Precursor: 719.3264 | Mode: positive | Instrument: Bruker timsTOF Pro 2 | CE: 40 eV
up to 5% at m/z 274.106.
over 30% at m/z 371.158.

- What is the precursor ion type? [2M+Na]+
- What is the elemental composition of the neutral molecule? C18H24N2O5
- Please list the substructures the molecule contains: carboxylic acid, amide, benzene ring, pyrrolidine
- Structure, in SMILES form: CCOc1ccccc1C(CC(=O)N1CCCC1C(=O)O)NC(C)=O
